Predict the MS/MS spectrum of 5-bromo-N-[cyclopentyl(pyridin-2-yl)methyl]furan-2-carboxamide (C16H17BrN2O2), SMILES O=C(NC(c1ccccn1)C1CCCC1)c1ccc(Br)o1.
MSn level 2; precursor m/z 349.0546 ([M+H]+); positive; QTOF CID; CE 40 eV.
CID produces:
93.0577:18[C6H7N+] 94.0653:16[C6H8N+] 106.0655:13[C7H8N+] 117.0575:3[C8H7N+] 118.0652:6[C8H8N+] 131.0736:3[C9H9N+] 132.0813:11[C9H10N+] 145.0894:4[C10H11N+] 158.0967:2[C11H12N+] 160.1125:100[C11H14N+] 172.9240:4[C5H2BrO2+] 189.9516:2[C5H5BrNO2+]
